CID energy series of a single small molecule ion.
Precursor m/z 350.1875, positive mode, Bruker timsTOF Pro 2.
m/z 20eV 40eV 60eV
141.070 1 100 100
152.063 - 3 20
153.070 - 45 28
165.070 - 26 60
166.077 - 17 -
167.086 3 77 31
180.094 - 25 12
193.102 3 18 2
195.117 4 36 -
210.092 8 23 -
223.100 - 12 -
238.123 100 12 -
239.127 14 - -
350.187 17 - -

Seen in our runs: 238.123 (C16H16NO+) tops the low-energy scan, 141.070 (C11H9+) tops the high-energy scan.
Q: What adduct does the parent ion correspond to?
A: [M+H]+
Q: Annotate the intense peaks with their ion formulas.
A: 238.123 C16H16NO+; 223.100 C15H13NO+; 210.092 C14H12NO+; 195.117 C15H15+; 193.102 C15H13+; 180.094 C14H12+; 167.086 C13H11+; 166.077 C13H10+
Q: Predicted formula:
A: C21H23N3O2
Q: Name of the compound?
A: N-[(5-methyl-1,2-oxazol-3-yl)methyl]-4-(naphthalen-1-yl)piperidine-1-carboxamide
Q: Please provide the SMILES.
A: Cc1cc(CNC(=O)N2CCC(c3cccc4ccccc34)CC2)no1
